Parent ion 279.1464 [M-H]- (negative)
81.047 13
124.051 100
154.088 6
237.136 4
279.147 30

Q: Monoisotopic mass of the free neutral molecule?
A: 280.1535
Q: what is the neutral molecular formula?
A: C13H20N4O3
Q: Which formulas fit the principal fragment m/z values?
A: 237.136 C11H17N4O2-; 154.088 C8H12NO2-; 124.051 C5H6N3O-; 81.047 C4H5N2-
Q: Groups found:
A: amide; pyrimidine
Q: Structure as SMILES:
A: CC(=O)NC(CC(C)C)C(=O)Nc1cc(C)[nH]c(=O)n1
Q: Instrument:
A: Bruker timsTOF Pro 2
Q: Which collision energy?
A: 20/40/60 eV combined
Q: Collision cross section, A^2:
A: 172.0
